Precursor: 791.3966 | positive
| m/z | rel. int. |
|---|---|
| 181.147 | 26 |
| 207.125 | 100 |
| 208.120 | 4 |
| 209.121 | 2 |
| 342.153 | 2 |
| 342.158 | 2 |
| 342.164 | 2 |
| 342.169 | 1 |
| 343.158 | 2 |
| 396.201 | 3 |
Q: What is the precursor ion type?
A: [2M+H]+
Q: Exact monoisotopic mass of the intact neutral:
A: 395.1933
Q: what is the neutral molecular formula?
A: C19H24F3N5O
Q: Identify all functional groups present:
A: urea; benzene ring; trifluoromethyl
Q: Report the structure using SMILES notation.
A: CC(NC(=O)NCCc1nnc2n1CCCCC2)c1ccc(C(F)(F)F)cc1
Q: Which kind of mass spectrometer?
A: Bruker timsTOF Pro 2
Q: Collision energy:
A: 60 eV
Q: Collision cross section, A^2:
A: 265.1
